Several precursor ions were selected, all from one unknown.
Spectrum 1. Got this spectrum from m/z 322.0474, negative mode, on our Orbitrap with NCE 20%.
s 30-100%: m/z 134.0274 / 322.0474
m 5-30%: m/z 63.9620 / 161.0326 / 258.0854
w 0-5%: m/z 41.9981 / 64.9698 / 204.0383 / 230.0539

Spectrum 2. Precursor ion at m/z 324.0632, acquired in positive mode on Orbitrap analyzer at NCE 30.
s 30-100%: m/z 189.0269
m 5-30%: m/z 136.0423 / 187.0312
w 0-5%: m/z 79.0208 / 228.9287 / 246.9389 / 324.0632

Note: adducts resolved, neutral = 323.0547 from 322.0474 as [M-H]-, 323.0559 from 324.0632 as [M+H]+.
FORMULA: C11H12F3N3O3S
FRAGMENTS: from the [M-H]- precursor, 258.0854 C11H11F3N3O-; 161.0326 C6H4F3N2-; 63.9620 O2S-; 41.9981 CNO-
SMILES: O=C(Nc1ccc(C(F)(F)F)nc1)N1CCS(=O)(=O)CC1
